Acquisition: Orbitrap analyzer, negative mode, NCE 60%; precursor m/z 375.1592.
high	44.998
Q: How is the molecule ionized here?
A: [M+HCOO]-
Q: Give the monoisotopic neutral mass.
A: 330.1613
Q: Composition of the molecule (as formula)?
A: C15H26N2O4S
Q: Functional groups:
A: amide, sulfone, piperidine
Q: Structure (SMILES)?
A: CC(=O)N1CCCC(C(=O)N2CCC(C)(C)S(=O)(=O)CC2)C1
